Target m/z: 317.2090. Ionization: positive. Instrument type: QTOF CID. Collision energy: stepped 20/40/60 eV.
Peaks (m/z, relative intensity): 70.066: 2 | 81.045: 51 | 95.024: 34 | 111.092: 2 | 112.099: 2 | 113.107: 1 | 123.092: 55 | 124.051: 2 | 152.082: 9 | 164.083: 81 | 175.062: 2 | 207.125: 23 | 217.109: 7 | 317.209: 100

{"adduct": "[M+H]+", "formula": "C16H24N6O", "smiles": "CC(C)n1ccnc1CN1CCCN(C(=O)c2cc[nH]n2)CC1"}
